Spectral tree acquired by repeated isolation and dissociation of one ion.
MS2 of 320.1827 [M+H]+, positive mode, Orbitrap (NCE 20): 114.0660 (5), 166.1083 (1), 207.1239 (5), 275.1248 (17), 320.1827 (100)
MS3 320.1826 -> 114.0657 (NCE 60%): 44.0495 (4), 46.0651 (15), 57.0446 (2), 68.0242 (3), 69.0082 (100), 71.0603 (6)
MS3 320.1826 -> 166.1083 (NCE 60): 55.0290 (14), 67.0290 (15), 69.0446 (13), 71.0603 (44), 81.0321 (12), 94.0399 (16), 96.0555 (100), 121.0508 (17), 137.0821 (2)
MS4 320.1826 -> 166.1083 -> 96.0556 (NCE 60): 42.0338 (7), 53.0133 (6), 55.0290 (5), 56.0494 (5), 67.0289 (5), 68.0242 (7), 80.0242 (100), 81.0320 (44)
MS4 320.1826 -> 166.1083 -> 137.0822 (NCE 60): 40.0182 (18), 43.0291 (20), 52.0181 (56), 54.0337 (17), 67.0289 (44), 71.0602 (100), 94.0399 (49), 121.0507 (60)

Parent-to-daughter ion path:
C14H22N7O2+ -(C7H10N2O2)-> C7H12N5+ -(CH3N)-> C6H9N4+
{"formula": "C14H21N7O2", "smiles": "CCCOc1ccc(Oc2nc(NCC)nc(N(C)C)n2)nn1"}
